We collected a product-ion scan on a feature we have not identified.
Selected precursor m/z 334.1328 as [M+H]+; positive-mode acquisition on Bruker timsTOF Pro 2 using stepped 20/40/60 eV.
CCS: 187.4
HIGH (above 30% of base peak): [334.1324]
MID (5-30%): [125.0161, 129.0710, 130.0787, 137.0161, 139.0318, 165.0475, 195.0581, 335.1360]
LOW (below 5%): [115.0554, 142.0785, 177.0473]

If [M+H]+ is correct, the neutral compound is 334.1328 - 1.0073 = 333.1255 Da.
Of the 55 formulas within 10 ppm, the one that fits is C17H20ClN3O2 (+3.4 ppm, RDBE 9).
Main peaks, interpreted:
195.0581 C11H12ClO+, loss of C6H9N3O
177.0473 C11H10Cl+, loss of C6H11N3O2
165.0475 C10H10Cl+, loss of C7H11N3O2
139.0318 C8H8Cl+, loss of C9H13N3O2
137.0161 C8H6Cl+, loss of C9H15N3O2
130.0787 C10H10+, loss of C7H11ClN3O2
129.0710 C10H9+, loss of C7H12ClN3O2
125.0161 C7H6Cl+, loss of C10H15N3O2; chlorobenzyl
115.0554 C9H7+, loss of C8H14ClN3O2
The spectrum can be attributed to 4-(3-chlorophenyl)-N-(1-ethyl-1H-pyrazol-4-yl)oxane-4-carboxamide, C17H20ClN3O2, CCn1cc(NC(=O)C2(c3cccc(Cl)c3)CCOCC2)cn1.
